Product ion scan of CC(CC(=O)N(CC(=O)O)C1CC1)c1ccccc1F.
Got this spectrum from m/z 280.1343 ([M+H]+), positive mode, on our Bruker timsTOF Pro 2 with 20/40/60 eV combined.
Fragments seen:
70.067 (4), 77.040 (12), 103.055 (46), 109.046 (20), 116.072 (47), 123.061 (100), 137.077 (5), 165.072 (3)
